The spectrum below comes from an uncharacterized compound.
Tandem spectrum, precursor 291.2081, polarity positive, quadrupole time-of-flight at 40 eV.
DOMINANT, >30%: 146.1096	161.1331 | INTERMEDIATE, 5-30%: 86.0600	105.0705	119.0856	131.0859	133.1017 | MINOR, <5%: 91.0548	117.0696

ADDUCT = [M+H]+
FRAGMENTS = 161.1331 C12H17+; 146.1096 C11H14+; 133.1017 C10H13+; 131.0859 C10H11+; 119.0856 C9H11+; 105.0705 C8H9+; 86.0600 C4H8NO+
DIAGNOSTIC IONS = 91.0548 = benzyl/tropylium
FORMULA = C17H26N2O2
SMILES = CC(NC(=O)C1COCCN1)c1ccc(C(C)(C)C)cc1
